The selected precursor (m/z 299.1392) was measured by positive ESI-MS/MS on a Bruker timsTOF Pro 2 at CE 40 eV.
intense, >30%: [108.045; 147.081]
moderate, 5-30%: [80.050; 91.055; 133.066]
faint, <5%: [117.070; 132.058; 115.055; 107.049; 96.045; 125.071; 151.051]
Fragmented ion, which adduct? [M+H]+
Exercise: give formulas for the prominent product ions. 147.081 C10H11O+, 108.045 C6H6NO+, 80.050 C5H6N+
What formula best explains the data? C17H18N2O3
SMILES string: COc1ccc2c(c1)C(C(=O)NCc1ccc(O)nc1)CC2
